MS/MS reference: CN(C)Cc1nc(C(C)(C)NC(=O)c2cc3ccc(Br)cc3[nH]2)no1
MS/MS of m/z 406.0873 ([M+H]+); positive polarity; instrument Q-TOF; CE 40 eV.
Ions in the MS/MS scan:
221.9563 (100, C9H5BrNO+), 193.9595 (16, C8H5BrN+), 259.1545 (11), 195.9762 (8, C8H7BrN+), 221.9871 (4), 166.9518 (3)
Collision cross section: 195.5
